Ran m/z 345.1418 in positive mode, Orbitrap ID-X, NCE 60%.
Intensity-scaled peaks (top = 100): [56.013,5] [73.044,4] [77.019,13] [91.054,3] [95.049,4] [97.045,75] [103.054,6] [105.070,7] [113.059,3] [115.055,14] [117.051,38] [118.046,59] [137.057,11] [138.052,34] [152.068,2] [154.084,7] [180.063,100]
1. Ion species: [M+H]+
2. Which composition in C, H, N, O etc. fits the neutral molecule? C16H19F3N2O3
3. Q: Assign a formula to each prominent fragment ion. 180.063 C7H9F3NO+; 138.052 C5H7F3N+; 118.046 C5H6F2N+; 117.051 C6H7F2+; 97.045 C6H6F+
4. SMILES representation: O=C(O)C(CNC(=O)N1CCC(C(F)(F)F)CC1)c1ccccc1
